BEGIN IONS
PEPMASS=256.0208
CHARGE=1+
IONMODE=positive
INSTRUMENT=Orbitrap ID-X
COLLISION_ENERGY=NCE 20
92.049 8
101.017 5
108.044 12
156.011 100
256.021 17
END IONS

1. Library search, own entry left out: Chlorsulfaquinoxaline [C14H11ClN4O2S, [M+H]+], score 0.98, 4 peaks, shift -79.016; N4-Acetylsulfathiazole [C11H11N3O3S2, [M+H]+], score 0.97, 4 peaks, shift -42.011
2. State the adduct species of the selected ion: [M+H]+
3. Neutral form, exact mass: 255.0136
4. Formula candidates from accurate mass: C9H9N3O2S2 (-0.4 ppm), C5H5F3N5O2P (+0.9 ppm), C7H10ClNO7 (-4.1 ppm); 15 CHNOPSFCl formulas within 5 ppm
5. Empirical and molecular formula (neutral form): C9H9N3O2S2
6. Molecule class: Benzenesulfonamides
7. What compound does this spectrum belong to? sulfathiazole
8. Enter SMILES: Nc1ccc(S(=O)(=O)Nc2nccs2)cc1
